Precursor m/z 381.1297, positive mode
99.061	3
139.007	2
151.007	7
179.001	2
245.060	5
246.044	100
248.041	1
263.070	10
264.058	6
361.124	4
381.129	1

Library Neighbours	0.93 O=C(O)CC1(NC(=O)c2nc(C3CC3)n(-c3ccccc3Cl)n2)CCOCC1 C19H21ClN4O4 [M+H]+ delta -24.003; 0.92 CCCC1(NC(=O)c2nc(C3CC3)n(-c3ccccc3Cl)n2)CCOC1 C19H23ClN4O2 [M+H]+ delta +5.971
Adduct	[M+H]+
Neutral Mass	380.1215
Candidate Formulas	C18H19ClF2N4O (+2.3 ppm), C12H22Cl2N8O2 (-4.9 ppm), C29H16O (+6.1 ppm); 143 CHNOPSFCl formulas within 10 ppm
Formula	C18H19ClF2N4O
Fragments	361.124 C18H19ClFN4O+; 263.070 C12H12ClN4O+; 246.044 C12H9ClN3O+
Neutral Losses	FH (hydrogen fluoride) to 361.124
Smiles	C1(F)(F)CCC(NC(=O)c2nc(C3CC3)n(-c3ccccc3Cl)n2)CC1
Instrument	Bruker timsTOF Pro 2
Collision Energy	40 eV
Ccs	195.3
